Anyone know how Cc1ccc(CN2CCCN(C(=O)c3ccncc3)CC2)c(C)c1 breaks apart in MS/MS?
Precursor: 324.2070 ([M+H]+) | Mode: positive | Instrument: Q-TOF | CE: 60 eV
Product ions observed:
119.0863:100[C9H11+] 91.0549:54[C7H7+] 117.0708:16[C9H9+] 104.0625:15[C8H8+] 77.0390:13[C6H5+] 103.0548:12[C8H7+] 115.0551:6[C9H7+] 79.0543:5[C6H7+] 93.0706:5[C7H9+]
